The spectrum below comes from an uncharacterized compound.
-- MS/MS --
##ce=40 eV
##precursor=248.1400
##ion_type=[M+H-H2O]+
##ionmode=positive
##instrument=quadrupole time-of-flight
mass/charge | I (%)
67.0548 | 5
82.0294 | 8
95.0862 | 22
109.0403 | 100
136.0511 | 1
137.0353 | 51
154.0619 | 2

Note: [M+H-H2O]+ assumed; M = 248.1400 + 17.0033 = 265.1433 Da.
10 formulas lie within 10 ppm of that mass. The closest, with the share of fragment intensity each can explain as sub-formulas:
C13H19N3O3 +2.4 ppm, 100%
C11H24NO4P -3.8 ppm, 100%
C12H24ClNO3 -4.5 ppm, 96%
C8H20ClN7O +5.7 ppm, 100%
C7H20N7O2P +6.3 ppm, 99%
Parsimony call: C13H19N3O3 (+2.4 ppm, RDBE 6) beats C11H24NO4P, which covers the fragments equally but needs more heteroatom kinds.
My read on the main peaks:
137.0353 C6H5N2O2+, loss of C7H13N
109.0403 C5H5N2O+, loss of C8H13NO
95.0862 C7H11+, loss of C6H7N3O2
82.0294 C4H4NO+, loss of C9H14N2O
67.0548 C5H7+, loss of C8H11N3O2
Fragments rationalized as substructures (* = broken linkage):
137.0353 *C(=O)c1ncc(OC)cn1
109.0403 *c1ncc(OC)cn1
95.0862 *CC1CCCCC1*
The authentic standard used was N-{[(1S,2R)-2-hydroxycyclohexyl]methyl}-5-methoxypyrimidine-2-carboxamide, C13H19N3O3, SMILES COc1cnc(C(=O)NCC2CCCCC2O)nc1.
